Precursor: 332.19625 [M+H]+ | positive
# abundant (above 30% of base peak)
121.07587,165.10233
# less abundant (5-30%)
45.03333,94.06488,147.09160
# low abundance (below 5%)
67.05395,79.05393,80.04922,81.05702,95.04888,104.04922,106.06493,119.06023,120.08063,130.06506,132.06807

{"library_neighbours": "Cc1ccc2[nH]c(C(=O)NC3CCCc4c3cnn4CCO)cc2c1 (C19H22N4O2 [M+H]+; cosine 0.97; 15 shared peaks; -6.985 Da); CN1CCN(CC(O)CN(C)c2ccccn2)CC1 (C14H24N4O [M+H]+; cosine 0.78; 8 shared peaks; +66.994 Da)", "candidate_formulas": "C13H26ClN7O (+0.7 ppm), C18H25N3O3 (-1.9 ppm), C18H28ClF2N (+3.4 ppm); 13 CHNOPSFCl formulas within 5 ppm", "formula": "C18H25N3O3", "smiles": "C(CO)n1ncc2c1CCCC2NCc1cc(OC)ccc1OC", "instrument": "Orbitrap ID-X", "collision_energy": "NCE 60%"}
